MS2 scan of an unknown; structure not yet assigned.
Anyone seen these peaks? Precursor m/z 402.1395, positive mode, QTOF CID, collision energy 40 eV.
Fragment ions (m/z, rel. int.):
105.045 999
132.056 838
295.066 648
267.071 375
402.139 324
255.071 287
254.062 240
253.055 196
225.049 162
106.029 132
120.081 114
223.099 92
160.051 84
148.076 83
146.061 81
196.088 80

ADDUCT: [M+H]+
FORMULA: C22H19N5OS
SMILES: CN(C(=O)CSc1nnc(-c2ccncc2)n1-c1ccccc1)c1ccccc1
